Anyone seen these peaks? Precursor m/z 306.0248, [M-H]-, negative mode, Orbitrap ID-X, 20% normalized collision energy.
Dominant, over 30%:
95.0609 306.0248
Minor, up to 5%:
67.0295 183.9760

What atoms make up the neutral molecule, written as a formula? C13H14BrN3O. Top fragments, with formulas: 95.0609 C5H7N2-; 67.0295 C3H3N2-. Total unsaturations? 8. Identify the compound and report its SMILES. CCn1cc(C(=O)Nc2ccc(Br)c(C)c2)cn1.
